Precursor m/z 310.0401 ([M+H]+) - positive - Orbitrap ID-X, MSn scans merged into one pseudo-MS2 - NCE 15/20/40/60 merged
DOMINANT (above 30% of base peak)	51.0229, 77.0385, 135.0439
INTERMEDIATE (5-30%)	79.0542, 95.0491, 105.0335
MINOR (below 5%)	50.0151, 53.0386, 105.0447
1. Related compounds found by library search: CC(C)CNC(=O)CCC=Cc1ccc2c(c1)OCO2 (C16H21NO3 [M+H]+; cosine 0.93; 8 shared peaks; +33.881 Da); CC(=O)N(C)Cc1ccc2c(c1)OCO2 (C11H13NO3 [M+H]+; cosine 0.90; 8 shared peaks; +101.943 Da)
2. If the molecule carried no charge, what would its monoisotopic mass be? 309.0323
3. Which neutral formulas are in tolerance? C15H13Cl2NO2 (+1.6 ppm), C14H13ClNO3P (+2.2 ppm), C10H12FNO7S (+3.1 ppm), C12H9FN3O4P (+4.4 ppm); 34 CHNOPSFCl formulas within 5 ppm
4. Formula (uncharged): C15H13Cl2NO2
5. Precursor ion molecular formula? C15H14Cl2NO2+
6. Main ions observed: 135.0439 C8H7O2+; 95.0491 C6H7O+; 77.0385 C6H5+
7. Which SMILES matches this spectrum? Clc1cccc(CNCc2ccc3c(c2)OCO3)c1Cl
